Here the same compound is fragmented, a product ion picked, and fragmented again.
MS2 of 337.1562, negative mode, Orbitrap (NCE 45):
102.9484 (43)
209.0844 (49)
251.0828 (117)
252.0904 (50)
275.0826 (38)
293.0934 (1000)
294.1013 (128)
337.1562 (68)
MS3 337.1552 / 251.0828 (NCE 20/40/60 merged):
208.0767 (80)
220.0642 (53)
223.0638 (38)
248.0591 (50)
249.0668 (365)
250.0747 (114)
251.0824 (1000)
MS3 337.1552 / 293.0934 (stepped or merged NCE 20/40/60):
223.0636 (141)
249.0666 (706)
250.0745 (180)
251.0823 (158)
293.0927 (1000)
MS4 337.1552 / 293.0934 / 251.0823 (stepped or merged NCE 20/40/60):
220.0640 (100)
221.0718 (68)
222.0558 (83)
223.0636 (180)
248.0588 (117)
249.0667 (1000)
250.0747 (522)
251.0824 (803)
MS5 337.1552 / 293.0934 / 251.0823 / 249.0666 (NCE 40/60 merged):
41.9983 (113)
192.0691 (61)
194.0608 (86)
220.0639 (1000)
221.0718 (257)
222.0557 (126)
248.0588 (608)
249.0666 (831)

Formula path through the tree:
C20H21N2O3-, minus C5H10O gives C15H11N2O2-
C20H21N2O3-, minus C3H8 gives C17H13N2O3-, minus C2H2O gives C15H11N2O2-, minus H2 gives C15H9N2O2-
Question: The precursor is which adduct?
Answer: [M-H]-
Question: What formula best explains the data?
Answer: C20H22N2O3
Question: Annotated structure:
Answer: c12ccc(NC(=O)c3ccc(OC(C)C)cc3)cc1N(C(C)=O)CC2
